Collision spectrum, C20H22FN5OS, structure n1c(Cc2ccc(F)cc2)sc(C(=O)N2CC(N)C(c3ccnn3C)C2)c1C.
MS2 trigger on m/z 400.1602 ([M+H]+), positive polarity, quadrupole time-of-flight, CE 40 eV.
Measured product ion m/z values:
109.0439:11 C7H6F+
109.0766:61
112.0222:12
136.0878:7
138.0382:4
140.0169:10 C6H6NOS+
148.0884:4
150.1031:6 C8H12N3+
153.0181:4
162.0709:4
206.0442:18 C11H9FNS+
208.0599:6 C11H11FNS+
220.0915:5
234.0390:100 C12H9FNOS+
292.0924:20 C14H15FN3OS+
400.1606:35 C20H23FN5OS+
